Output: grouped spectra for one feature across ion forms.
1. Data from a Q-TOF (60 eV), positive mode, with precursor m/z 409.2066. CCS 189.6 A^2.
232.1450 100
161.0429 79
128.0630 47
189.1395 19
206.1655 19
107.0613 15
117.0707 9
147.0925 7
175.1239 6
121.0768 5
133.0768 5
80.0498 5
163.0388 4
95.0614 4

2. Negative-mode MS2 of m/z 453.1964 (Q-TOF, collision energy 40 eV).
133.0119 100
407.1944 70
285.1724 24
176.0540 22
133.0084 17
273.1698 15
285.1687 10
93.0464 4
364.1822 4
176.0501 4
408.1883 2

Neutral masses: 408.1993 from 409.2066 as [M+H]+, 408.1982 from 453.1964 as [M+HCOO]-.
1. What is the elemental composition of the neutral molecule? C23H28N4OS
2. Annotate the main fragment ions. from the [M+H]+ precursor, 232.1450 C13H18N3O+; 206.1655 C12H20N3+; 189.1395 C12H17N2+; 161.0429 C10H9S+; 107.0613 C6H7N2+
3. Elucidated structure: CC(NC(=O)NCCC1CCN(c2ccncc2)CC1)c1cc2ccccc2s1
4. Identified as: 3-[1-(1-benzothiophen-2-yl)ethyl]-1-{2-[1-(pyridin-4-yl)piperidin-4-yl]ethyl}urea
